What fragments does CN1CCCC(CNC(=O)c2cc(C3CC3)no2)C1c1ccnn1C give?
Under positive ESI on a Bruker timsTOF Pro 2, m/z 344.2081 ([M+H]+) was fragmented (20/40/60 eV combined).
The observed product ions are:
dominant (30-100%) | 95.0622 [C5H7N2+], 110.0973 [C7H12N+], 161.1081 [C10H13N2+], 192.1503 [C11H18N3+], 313.1661 [C17H21N4O2+], 344.2085 [C18H26N5O2+]
intermediate (5-30%) | 80.0501 [C5H6N+], 83.0611 [C4H7N2+], 96.0814 [C6H10N+], 97.0890 [C6H11N+], 108.0452 [C6H6NO+], 133.0772 [C8H9N2+], 135.0926 [C8H11N2+], 136.0401 [C7H6NO2+], 149.1082 [C9H13N2+], 262.1552 [C14H20N3O2+]
CCS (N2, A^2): 189.8
